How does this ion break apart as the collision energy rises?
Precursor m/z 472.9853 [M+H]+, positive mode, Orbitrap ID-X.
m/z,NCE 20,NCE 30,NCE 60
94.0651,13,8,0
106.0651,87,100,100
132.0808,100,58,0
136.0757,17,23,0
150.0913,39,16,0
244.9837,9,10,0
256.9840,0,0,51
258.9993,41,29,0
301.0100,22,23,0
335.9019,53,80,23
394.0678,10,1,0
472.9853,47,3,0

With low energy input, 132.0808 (C9H10N+) is the prominent product ion; with high energy input, 106.0651 (C7H8N+) is.
FRAGMENTS	335.9019 C13H8Br2N+, 301.0100 C15H12BrNO+, 258.9993 C13H10BrN+, 256.9840 C13H8BrN+, 150.0913 C9H12NO+, 136.0757 C8H10NO+, 132.0808 C9H10N+, 106.0651 C7H8N+
FORMULA	C21H18Br2N2O
CLASS	Benzene and substituted derivatives / Biphenyls and derivatives
SMILES	OC(CNc1ccccc1)Cn1c2ccc(Br)cc2c2cc(Br)ccc21
NAME	P7C3
